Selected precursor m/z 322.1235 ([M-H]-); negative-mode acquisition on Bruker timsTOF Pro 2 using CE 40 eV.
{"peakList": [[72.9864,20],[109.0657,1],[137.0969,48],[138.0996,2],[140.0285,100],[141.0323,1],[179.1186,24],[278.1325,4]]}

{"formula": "C15H21N3O3S", "neutral_losses": "CO2 (carbon dioxide) to 278.1325", "smiles": "C(C(=O)O)C1(CC(=O)Nc2nnc(C3CC3)s2)CCCCC1"}
